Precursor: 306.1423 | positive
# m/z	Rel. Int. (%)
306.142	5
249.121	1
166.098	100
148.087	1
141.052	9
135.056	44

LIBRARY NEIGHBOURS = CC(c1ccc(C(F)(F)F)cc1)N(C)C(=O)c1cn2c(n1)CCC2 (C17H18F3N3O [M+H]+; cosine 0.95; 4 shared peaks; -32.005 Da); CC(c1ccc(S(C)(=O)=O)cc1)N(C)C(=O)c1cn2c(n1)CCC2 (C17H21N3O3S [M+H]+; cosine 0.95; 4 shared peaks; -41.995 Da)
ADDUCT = [M+H]+
FORMULA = C16H17F2N3O
FRAGMENTS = 166.098 C8H12N3O+, 141.052 C8H7F2+, 135.056 C7H7N2O+
SMILES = CC(c1cc(F)ccc1F)N(C)C(=O)c1cn2c(n1)CCC2
INSTRUMENT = Bruker timsTOF Pro 2
COLLISION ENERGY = 20 eV
CCS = 169.9
